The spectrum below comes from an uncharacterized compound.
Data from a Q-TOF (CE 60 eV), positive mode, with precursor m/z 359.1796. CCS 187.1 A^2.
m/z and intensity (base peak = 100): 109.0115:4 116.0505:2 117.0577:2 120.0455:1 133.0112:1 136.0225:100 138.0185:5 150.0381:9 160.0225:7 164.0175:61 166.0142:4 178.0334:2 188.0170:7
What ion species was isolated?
[M+H]+
Formula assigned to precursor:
C20H27N2O2S+
Best-fit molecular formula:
C20H26N2O2S
Number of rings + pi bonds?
9
Proposed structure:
c12ccccc1NC(=O)C(CC(=O)N(C1CCCC1)C1CCCC1)S2
